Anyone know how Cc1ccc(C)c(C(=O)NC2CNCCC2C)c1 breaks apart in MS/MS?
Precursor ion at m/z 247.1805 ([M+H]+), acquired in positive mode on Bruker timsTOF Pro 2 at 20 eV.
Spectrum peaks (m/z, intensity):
m/e: 98.0972 105.0709 133.0655 230.1552 247.1814
Abundance: 0.355 0.056 1.000 0.098 0.847
CCS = 163.0
